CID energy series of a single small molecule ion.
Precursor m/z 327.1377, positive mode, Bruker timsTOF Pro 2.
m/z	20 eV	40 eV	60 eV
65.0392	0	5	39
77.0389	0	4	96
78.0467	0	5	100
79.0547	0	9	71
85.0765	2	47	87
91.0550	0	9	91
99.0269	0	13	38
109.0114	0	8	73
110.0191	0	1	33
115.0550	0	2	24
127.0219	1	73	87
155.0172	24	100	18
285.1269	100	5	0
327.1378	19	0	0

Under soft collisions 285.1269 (C13H21N2O3S+) leads; under hard collisions 78.0467 (C6H6+) leads.
Adduct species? [M+H]+. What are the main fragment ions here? 285.1269 C13H21N2O3S+; 155.0172 C7H7O2S+; 127.0219 C6H7OS+; 115.0550 C9H7+; 110.0191 C6H6S+; 109.0114 C6H5S+; 91.0550 C7H7+; 85.0765 C4H9N2+. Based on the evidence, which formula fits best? C15H22N2O4S. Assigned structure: CCOc1ccc(C)cc1S(=O)(=O)N1CCN(C(C)=O)CC1.
